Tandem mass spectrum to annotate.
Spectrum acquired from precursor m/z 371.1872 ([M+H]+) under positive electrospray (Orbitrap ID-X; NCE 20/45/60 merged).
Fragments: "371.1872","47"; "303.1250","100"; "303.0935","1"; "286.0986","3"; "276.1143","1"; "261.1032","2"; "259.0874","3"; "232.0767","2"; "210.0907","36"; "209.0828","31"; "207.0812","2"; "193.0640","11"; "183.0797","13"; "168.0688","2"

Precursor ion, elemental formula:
C23H23N4O+
Top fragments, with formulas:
303.1250 C18H15N4O+; 259.0874 C17H11N2O+; 209.0828 C12H9N4+
To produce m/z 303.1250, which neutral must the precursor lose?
C5H8
Chemical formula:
C23H22N4O
SMILES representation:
Nc1ncnc2c1c(-c1ccc(Oc3ccccc3)cc1)cn2C1CCCC1
